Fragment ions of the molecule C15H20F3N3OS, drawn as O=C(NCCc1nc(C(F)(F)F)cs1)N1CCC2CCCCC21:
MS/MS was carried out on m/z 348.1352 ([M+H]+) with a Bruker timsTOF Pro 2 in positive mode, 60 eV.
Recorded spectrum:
{"peak_list": [[109.1017, 100.0], [160.0033, 67.7], [81.0702, 52.9], [152.1078, 34.0], [79.0548, 23.8], [107.0860, 23.7], [124.1128, 21.7], [180.0104, 20.1], [95.0859, 19.5], [67.0546, 19.4], [106.9764, 11.5], [91.0547, 8.5], [98.0605, 5.3], [77.0388, 4.8], [134.0966, 4.8], [110.0970, 4.4]]}
Collision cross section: 176.7
